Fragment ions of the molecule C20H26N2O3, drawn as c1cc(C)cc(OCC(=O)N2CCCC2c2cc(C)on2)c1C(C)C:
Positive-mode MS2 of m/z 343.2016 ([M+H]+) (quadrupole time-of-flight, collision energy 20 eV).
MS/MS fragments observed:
strong (>30%): 151.087 [C8H11N2O+] 165.103 [C9H13N2O+] 193.098 [C10H13N2O2+] 301.155 [C17H21N2O3+] 343.203 [C20H27N2O3+]
medium (5-30%): 70.065 [C4H8N+] 153.103 [C8H13N2O+] 163.112 [C11H15O+] 190.123 [C12H16NO+] 218.118 [C13H16NO2+] 232.170 [C15H22NO+] 260.165 [C16H22NO2+]
